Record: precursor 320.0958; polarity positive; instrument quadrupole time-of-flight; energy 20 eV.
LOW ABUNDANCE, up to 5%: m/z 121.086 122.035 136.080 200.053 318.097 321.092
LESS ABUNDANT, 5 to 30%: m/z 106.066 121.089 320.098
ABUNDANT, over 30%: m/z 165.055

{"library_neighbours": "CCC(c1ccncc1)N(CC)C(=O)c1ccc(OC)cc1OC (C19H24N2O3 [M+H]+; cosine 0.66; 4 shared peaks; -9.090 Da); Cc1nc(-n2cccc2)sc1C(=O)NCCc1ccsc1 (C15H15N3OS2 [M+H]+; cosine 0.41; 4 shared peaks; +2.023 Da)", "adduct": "[M+H]+", "neutral_mass": "319.0878", "candidate_formulas": "C8H19ClFN5O3S (+1.3 ppm), C16H17NO4S (+2.2 ppm), C12H16F2N3O3P (-3.8 ppm); 59 CHNOPSFCl formulas within 10 ppm", "formula": "C16H17NO4S", "fragments": "121.089 C8H11N+, 106.066 C7H8N+", "smiles": "c1c(C(=O)O)ccc(C)c1S(=O)(=O)N(CC)c1ccccc1"}
